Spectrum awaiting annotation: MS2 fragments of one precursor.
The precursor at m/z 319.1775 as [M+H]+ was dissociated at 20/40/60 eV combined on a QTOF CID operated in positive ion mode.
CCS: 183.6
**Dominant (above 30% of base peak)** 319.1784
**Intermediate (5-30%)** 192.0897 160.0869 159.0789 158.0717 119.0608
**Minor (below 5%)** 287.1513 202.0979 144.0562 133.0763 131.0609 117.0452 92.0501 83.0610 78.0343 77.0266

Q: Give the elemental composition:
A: C16H22N4O3
Q: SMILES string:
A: COCCN(CCOC)C(=O)c1cc(-n2ccnc2C)ccn1
